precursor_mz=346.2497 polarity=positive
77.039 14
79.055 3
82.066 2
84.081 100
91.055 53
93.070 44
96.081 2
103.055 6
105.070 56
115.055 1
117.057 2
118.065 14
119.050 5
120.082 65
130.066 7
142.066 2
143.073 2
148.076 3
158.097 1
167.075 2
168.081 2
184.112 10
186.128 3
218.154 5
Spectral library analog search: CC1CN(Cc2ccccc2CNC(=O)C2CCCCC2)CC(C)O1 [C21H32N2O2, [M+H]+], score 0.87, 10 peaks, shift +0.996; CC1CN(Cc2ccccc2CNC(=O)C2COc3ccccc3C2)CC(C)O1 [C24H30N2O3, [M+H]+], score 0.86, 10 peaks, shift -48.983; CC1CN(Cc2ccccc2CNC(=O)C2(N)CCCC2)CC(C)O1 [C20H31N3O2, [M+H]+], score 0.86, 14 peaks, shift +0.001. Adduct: [M+H]+. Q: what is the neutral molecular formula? C20H31N3O2. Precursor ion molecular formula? C20H32N3O2+. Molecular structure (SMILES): CC1CN(Cc2ccccc2CNC(=O)C2CCCCN2)CC(C)O1. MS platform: Bruker timsTOF Pro 2. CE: 60 eV. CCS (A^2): 185.7.
